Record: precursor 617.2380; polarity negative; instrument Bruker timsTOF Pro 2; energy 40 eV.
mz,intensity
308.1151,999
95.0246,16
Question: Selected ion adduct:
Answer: [2M-H]-
Question: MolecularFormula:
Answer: C16H15N5O2
Question: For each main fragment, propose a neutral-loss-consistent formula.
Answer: 308.1151 C16H14N5O2-
Question: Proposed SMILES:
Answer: Cc1nn(-c2ccccc2)c(C)c1NC(=O)c1ccc(=O)[nH]n1
